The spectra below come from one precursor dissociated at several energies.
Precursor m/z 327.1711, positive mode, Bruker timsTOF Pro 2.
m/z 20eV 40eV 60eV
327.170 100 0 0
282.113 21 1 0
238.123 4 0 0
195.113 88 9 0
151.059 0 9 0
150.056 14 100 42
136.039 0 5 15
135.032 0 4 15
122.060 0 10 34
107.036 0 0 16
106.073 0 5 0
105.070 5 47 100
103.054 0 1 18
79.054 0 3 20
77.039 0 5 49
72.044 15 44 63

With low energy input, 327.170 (C19H23N2O3+) is the prominent product ion; with high energy input, 105.070 (C8H9+) is.
The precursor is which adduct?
[M+H]+
Major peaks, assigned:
282.113 C17H16NO3+; 195.113 C10H15N2O2+; 150.056 C8H8NO2+; 122.060 C7H8NO+; 105.070 C8H9+; 103.054 C8H7+; 79.054 C6H7+; 77.039 C6H5+
Chemical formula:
C19H22N2O3
Canonical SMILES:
COc1cc(C(=O)N(C)C)ccc1NC(=O)Cc1ccccc1C
